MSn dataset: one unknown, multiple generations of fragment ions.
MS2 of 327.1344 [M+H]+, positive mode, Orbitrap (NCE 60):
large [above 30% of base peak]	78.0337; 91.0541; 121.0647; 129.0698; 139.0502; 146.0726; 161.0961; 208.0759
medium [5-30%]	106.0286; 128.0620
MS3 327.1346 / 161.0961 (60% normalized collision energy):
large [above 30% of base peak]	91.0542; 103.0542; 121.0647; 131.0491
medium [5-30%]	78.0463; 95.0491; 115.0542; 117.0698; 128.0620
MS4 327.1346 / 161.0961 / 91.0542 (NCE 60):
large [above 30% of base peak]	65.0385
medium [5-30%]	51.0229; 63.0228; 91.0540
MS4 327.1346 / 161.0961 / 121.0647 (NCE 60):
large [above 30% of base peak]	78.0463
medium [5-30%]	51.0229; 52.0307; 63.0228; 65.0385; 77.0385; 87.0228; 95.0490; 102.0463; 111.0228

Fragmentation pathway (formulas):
C18H19N2O4+, minus C7H6N2O3 gives C11H13O+, minus C4H6O gives C7H7+
C18H19N2O4+, minus C7H6N2O3 gives C11H13O+, minus C3H4 gives C8H9O+
- Formula: C18H18N2O4
- Structure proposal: OC(=O)c1ccnc(C(=O)NC(c2ccc(OC)cc2)C2CC2)c1
